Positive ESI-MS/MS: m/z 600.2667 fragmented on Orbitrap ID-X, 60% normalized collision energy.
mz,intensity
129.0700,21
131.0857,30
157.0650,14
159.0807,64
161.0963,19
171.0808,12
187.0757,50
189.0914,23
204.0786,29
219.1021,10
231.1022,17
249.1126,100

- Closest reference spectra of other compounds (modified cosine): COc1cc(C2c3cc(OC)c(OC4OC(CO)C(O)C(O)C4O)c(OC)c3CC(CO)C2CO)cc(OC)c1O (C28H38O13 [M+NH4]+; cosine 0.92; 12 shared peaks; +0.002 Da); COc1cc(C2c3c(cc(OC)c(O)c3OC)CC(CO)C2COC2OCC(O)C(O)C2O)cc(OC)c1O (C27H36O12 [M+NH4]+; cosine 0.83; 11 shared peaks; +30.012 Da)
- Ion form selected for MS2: [M+NH4]+
- Possible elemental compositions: C23H40F5N2O5PS (+2.2 ppm), C28H38O13 (+2.8 ppm), C29H43ClN2O4S2 (-4.1 ppm); 292 CHNOPSFCl formulas within 5 ppm
- Determine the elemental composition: C28H38O13
- Compound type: Lignans, neolignans and related compounds > Lignan glycosides
- Give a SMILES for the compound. COc1cc(C2c3c(cc(OC)c(O)c3OC)CC(COC3OC(CO)C(O)C(O)C3O)C2CO)cc(OC)c1O
